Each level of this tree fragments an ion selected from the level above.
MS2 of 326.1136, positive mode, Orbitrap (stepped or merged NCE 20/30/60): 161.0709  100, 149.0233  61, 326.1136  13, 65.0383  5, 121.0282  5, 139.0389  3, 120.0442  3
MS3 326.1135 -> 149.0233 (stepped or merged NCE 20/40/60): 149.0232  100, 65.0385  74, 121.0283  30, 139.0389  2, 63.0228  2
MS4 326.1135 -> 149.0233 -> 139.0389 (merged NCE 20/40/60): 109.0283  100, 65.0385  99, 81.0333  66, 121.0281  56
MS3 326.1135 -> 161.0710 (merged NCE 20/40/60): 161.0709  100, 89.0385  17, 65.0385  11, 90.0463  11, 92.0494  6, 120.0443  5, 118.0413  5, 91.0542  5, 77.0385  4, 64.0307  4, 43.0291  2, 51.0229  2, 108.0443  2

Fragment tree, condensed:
C17H16N3O4+ -(C9H11N3O)-> C8H5O3+
C17H16N3O4+ -(C8H7NO3)-> C9H9N2O+
Adduct: [M+H]+
Formula: C17H15N3O4
Smiles: Cn1nc(CNC(=O)c2ccc3c(c2)OCO3)cc1-c1ccco1
